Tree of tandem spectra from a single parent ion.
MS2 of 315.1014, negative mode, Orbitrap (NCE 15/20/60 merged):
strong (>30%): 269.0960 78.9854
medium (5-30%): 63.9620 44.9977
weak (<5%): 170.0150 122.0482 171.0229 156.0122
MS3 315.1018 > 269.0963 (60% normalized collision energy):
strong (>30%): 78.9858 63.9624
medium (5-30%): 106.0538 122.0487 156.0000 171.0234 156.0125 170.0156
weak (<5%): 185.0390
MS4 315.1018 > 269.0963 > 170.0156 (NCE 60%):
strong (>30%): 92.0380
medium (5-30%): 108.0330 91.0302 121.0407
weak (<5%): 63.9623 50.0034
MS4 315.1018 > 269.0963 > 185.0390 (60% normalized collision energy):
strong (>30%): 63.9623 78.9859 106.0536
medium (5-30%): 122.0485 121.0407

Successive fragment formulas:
C13H19N2O5S- -(CH2O2)-> C12H17N2O3S- -(C6H11O)-> C6H6N2O2S-
C13H19N2O5S- -(CH2O2)-> C12H17N2O3S- -(C5H8O)-> C7H9N2O2S-
Q: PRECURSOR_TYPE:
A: [M+HCOO]-
Q: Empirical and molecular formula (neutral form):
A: C12H18N2O3S
Q: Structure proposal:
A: c1cc(NCC2(O)CCCC2)ncc1S(C)(=O)=O
